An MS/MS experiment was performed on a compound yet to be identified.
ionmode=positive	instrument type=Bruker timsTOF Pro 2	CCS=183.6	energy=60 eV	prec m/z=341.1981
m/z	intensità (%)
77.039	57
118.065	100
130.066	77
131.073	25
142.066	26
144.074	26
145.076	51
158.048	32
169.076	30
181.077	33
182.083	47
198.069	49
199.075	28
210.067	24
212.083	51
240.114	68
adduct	[M+H]+
formula	C19H24N4O2
smiles	Cc1c(C2CC2)nn(-c2ccccc2)c1NC(=O)N1CCCC(O)C1
name	N-(3-cyclopropyl-4-methyl-1-phenyl-1H-pyrazol-5-yl)-3-hydroxypiperidine-1-carboxamide
